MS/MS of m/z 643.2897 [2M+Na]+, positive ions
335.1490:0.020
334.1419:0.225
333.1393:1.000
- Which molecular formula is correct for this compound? C16H20F2N2O2
- Formula, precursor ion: C32H40F4N4NaO4+
- MS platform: Bruker timsTOF Pro 2
- CE: 20/40/60 eV combined
- Collision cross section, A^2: 243.1
